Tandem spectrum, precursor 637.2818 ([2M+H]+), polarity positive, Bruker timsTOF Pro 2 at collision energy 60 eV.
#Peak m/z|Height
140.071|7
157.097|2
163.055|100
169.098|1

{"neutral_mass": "318.1380", "formula": "C17H19FN2O3", "smiles": "Cc1c(CNC(=O)C2CCN(C)C(=O)C2)oc2ccc(F)cc12"}
